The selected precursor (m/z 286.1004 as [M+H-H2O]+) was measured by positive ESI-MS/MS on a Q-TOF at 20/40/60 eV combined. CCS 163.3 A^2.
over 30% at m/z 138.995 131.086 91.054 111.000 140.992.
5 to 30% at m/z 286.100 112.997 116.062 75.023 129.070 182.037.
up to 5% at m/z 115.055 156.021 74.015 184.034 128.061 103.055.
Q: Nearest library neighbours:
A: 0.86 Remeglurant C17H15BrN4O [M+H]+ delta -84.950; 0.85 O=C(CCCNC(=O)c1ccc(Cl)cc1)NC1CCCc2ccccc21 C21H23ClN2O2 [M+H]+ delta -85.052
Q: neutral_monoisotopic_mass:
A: 303.1026
Q: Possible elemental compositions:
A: C12H21ClF3NS (+0.5 ppm), C10H18ClN7S (+1.3 ppm), C15H17N3O2S (-1.5 ppm), C17H18ClNO2 (+3.6 ppm), C15H14FN3O3 (+5.8 ppm); 45 CHNOPSFCl formulas within 10 ppm
Q: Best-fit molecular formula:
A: C17H18ClNO2
Q: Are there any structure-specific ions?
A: 91.054 = benzyl/tropylium
Q: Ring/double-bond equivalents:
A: 9
Q: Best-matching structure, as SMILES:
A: CC(NC(=O)c1ccccc1Cl)C(O)Cc1ccccc1
